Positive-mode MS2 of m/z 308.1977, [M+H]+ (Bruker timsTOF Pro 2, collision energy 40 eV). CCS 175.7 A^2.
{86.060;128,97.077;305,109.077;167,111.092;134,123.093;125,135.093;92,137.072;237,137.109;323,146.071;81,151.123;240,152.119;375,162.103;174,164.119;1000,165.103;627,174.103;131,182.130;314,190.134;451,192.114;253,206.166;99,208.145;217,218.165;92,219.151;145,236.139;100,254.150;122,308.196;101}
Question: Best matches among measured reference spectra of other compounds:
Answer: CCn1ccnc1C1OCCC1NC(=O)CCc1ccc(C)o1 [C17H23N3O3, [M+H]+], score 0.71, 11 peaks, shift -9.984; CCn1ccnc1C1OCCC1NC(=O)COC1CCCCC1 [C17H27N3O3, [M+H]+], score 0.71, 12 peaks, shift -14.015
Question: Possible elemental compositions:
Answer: C13H26FN3O4 (-1.0 ppm), C16H25N3O3 (+2.7 ppm), C14H22FN7 (-5.4 ppm), C10H26N7O2P (+6.1 ppm); 14 CHNOPSFCl formulas within 10 ppm
Question: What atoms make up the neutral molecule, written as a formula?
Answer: C16H25N3O3
Question: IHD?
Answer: 6
Question: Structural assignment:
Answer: CCn1ccnc1C1OCCC1NC(=O)C(C)OCC1CC1
